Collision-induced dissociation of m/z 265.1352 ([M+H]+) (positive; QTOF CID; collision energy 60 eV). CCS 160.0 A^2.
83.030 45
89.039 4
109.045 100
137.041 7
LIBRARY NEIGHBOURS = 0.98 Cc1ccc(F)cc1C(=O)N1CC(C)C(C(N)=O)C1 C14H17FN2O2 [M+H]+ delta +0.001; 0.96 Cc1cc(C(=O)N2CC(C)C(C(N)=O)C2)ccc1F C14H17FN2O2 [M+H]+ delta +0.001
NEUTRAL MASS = 264.1274
FORMULA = C14H17FN2O2
PRECURSOR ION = C14H18FN2O2+
FRAGMENTS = 137.041 C8H6FO+; 109.045 C7H6F+; 89.039 C7H5+
SMILES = Cc1cc(F)cc(C(=O)N2CC(C)C(C(N)=O)C2)c1
